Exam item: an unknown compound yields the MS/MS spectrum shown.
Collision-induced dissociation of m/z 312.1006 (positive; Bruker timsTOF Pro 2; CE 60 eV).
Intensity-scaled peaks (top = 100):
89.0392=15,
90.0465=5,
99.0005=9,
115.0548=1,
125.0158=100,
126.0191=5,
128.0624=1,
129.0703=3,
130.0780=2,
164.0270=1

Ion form [M+H]+; neutral M computed as 312.1006 - 1.0073 = 311.0933.
Mass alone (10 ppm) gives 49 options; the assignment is C15H18ClNO4, error +2.9 ppm, RDBE 7.
Product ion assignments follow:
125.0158 C7H6Cl+, loss of C8H13NO4; chlorobenzyl
90.0465 C7H6+, loss of C8H13ClNO4
89.0392 C7H5+, loss of C8H14ClNO4
Candidate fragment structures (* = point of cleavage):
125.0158 *Cc1ccc(Cl)cc1
90.0465 *Cc1ccc(*)cc1
89.0392 *Cc1ccc(*)cc1
The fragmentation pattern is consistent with COC1CC(C(=O)N(CC(=O)O)Cc2ccc(Cl)cc2)C1, formula C15H18ClNO4.
